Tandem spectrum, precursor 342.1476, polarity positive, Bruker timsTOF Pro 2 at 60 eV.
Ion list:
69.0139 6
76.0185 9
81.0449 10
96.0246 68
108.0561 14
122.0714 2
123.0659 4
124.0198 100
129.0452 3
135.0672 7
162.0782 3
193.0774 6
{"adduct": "[M+H]+", "formula": "C16H16FN7O", "groups": "amide; aniline nitrogen; pyridine; piperazine; aryl fluoride", "smiles": "Cc1nc2cncc(N3CCN(C(=O)c4ccncc4F)CC3)n2n1"}
